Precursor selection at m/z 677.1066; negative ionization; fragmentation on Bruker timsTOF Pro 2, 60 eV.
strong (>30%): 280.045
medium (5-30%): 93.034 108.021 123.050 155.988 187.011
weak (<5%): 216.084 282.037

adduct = [2M-H]-
formula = C15H14FNO5S
groups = carboxylic acid, aniline nitrogen, sulfonamide, benzene ring, aryl fluoride
smiles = Cc1ccc(F)c(NS(=O)(=O)c2ccc(OCC(=O)O)cc2)c1
name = 2-{4-[(2-fluoro-5-methylphenyl)sulfamoyl]phenoxy}acetic acid
